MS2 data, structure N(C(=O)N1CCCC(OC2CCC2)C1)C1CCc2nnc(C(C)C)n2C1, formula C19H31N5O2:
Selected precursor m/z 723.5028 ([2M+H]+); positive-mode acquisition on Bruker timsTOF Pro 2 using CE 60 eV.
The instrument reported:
84.0811	2 C5H10N+
156.1391	5 C9H18NO+
207.1247	56 C10H15N4O+
261.1719	6 C14H21N4O+
290.1995	2 C15H24N5O+
308.2088	3 C15H26N5O2+
362.2567	100 C19H32N5O2+
CCS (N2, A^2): 285.3
